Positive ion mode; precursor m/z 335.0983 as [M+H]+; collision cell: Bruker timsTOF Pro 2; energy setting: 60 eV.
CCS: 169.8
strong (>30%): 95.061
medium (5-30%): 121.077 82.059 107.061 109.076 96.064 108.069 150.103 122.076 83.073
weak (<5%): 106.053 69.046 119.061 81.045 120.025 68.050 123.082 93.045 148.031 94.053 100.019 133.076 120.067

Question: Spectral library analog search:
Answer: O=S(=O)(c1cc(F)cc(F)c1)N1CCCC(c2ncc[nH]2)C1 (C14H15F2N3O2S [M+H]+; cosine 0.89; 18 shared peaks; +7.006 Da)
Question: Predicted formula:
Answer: C15H15FN4O2S
Question: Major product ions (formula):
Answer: 109.076 C6H9N2+, 108.069 C6H8N2+, 107.061 C6H7N2+, 95.061 C5H7N2+, 83.073 C5H9N+
Question: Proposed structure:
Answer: N#Cc1c(F)cccc1S(=O)(=O)N1CCCC(c2ncc[nH]2)C1
